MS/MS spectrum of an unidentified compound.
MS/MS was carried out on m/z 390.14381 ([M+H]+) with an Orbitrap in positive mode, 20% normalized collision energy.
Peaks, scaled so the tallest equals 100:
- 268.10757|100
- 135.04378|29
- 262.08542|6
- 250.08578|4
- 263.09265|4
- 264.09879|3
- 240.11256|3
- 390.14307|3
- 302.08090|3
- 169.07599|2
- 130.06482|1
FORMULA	C22H19N3O4
CLASS	Organoheterocyclic compounds > Indoles and derivatives > Pyridoindoles
SMILES	CN1CC(=O)N2C(Cc3c([nH]c4ccccc34)C2c2ccc3c(c2)OCO3)C1=O
NAME	Tadalafil
